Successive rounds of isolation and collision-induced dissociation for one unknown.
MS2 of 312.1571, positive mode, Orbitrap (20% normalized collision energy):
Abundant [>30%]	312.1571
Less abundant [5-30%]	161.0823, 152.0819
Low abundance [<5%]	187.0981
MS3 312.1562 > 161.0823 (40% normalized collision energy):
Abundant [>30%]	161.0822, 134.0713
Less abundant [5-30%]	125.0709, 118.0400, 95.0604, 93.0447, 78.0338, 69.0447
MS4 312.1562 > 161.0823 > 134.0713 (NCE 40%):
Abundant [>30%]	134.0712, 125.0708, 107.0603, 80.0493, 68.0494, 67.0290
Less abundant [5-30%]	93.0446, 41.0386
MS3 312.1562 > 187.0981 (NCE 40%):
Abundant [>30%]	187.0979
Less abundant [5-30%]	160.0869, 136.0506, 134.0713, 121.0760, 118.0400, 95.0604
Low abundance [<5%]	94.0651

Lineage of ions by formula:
C15H18N7O+ -(C7H9N3O)-> C8H9N4+ -(CHN)-> C7H8N3+
C15H18N7O+ -(C5H7N3O)-> C10H11N4+
1. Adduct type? [M+H]+
2. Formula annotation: C15H17N7O
3. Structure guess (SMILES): COc1cc(N2CCN(c3ccn4nccc4n3)CC2)ncn1
4. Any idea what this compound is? 4-methoxy-6-(4-{pyrazolo[1,5-a]pyrimidin-5-yl}piperazin-1-yl)pyrimidine
